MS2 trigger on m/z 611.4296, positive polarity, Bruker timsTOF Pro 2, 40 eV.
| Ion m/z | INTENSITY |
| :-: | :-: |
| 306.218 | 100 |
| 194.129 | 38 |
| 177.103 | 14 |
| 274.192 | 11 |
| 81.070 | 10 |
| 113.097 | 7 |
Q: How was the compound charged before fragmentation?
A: [2M+H]+
Q: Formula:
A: C17H27N3O2
Q: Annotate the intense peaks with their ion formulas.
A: 306.218 C17H28N3O2+, 194.129 C10H16N3O+, 177.103 C10H13N2O+
Q: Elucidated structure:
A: COC1CCC(NC(=O)c2cc(C3CCCCC3)n[nH]2)CC1
